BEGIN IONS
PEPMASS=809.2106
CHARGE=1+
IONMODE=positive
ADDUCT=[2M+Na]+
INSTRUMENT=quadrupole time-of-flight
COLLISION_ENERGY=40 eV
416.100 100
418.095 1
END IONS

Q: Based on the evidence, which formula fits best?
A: C19H15F4N3O2
